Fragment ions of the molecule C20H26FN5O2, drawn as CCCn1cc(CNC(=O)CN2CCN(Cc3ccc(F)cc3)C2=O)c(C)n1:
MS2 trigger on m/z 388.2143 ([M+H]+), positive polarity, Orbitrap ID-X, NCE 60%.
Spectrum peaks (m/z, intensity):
above 30% of base peak: 95.0598 [C5H7N2+]; 137.1067 [C8H13N2+]. 5-30%: 109.0443 [C7H6F+]. below 5%: 68.0490 [C4H6N+].
